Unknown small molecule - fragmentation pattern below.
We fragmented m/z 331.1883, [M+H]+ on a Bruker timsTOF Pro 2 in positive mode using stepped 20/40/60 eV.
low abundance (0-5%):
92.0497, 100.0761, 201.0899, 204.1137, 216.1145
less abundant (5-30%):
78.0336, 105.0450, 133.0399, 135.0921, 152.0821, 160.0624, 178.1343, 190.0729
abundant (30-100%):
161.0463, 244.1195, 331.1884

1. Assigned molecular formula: C16H22N6O2
2. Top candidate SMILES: O=C(c1ccnc2c1nnn2C)N1CCCC1CN1CCOCC1
3. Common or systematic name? 4-{[(2S)-1-{3-methyl-3H-[1,2,3]triazolo[4,5-b]pyridine-7-carbonyl}pyrrolidin-2-yl]methyl}morpholine
